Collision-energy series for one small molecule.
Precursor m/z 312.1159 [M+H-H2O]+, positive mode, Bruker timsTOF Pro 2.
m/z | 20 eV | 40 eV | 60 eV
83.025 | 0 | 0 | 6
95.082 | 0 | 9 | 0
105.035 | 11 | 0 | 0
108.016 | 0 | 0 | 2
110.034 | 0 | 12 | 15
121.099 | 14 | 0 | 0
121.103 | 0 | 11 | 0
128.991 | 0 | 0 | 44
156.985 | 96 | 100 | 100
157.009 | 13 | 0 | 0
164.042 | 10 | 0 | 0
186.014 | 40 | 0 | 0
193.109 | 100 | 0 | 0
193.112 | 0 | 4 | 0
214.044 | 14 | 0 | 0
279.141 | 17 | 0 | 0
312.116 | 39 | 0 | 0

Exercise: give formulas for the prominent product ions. 214.044 C10H10ClFNO+, 156.985 C7H3ClFO+, 128.991 C6H3ClF+, 121.099 C9H13+. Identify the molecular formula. C16H21ClFNO3. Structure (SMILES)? CC(C)(CNC(=O)c1cc(Cl)ccc1F)C1(O)CCOCC1.
